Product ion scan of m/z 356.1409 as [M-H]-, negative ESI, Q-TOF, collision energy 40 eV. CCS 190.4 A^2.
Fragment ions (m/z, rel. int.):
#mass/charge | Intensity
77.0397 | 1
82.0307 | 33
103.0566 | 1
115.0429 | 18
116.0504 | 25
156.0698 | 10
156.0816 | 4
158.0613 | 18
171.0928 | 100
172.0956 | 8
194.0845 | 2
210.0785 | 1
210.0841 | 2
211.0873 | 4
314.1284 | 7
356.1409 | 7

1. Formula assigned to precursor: C22H18N3O2-
2. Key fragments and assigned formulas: 171.0928 C11H11N2-; 116.0504 C8H6N-; 82.0307 C4H4NO-
3. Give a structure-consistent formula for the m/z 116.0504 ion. C8H6N-
4. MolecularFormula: C22H19N3O2
5. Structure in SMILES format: CCc1cc(NC(=O)c2c(-c3ccccc3)noc2C)c2ccccc2n1
6. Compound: N-(2-ethylquinolin-4-yl)-5-methyl-3-phenyl-1,2-oxazole-4-carboxamide
